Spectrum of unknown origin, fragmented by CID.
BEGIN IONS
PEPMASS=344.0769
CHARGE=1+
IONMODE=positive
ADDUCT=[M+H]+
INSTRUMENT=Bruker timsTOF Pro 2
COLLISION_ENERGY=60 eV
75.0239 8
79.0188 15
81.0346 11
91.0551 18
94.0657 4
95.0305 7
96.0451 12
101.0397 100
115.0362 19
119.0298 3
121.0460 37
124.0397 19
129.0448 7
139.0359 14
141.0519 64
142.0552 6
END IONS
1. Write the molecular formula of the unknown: C15H15F2NO4S
2. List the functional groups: amide; sulfone; benzene ring; furan; aryl fluoride
3. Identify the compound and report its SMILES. c1c(C(C)NC(=O)c2ccc(CS(C)(=O)=O)o2)ccc(F)c1F
